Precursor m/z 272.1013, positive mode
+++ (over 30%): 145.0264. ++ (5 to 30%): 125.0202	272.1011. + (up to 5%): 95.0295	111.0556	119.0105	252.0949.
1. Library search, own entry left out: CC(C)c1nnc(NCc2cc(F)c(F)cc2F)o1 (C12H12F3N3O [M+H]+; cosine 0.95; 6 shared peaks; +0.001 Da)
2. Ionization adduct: [M+H]+
3. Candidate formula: C12H12F3N3O
4. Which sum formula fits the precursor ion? C12H13F3N3O+
5. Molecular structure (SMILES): CC(C)c1nnc(NCc2cc(F)c(F)c(F)c2)o1
6. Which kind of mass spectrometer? Bruker timsTOF Pro 2
7. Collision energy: stepped 20/40/60 eV
8. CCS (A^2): 160.3
